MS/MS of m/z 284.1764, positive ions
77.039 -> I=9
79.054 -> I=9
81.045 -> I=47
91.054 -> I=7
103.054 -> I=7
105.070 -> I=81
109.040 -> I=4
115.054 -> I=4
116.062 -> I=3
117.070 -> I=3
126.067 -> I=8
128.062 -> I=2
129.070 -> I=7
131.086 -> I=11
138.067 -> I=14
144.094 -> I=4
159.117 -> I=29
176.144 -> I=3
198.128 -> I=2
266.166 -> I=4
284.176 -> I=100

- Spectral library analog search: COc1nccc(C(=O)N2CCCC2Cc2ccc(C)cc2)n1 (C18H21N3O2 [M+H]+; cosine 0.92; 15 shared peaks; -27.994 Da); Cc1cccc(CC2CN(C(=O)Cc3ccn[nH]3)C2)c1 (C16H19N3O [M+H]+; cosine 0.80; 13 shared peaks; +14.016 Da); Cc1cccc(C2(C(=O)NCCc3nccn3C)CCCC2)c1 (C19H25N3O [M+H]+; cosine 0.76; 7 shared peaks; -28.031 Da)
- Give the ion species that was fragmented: [M+H]+
- So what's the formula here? C17H21N3O
- Any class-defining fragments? 91.054 = benzyl/tropylium; 77.039 = phenyl
- In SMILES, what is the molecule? C1CC(Cc2ccc(C)cc2)N(C(=O)Cn2cccn2)C1
- Which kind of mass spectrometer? Bruker timsTOF Pro 2
- Energy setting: 20/40/60 eV combined
- Collision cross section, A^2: 160.0
